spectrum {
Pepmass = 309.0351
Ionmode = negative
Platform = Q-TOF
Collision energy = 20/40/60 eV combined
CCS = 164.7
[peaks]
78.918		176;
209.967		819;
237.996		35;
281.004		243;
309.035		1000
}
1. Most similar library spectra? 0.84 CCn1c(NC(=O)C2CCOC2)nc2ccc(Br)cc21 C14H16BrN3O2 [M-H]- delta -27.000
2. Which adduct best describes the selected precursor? [M-H]-
3. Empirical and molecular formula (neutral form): C12H15BrN4O
4. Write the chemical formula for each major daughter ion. 281.004 C10H10BrN4O-, 209.967 C7H5BrN3-, 78.918 Br-
5. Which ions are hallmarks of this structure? 78.918 = bromide
6. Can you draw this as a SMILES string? CCn1c(NC(=O)CNC)nc2ccc(Br)cc21
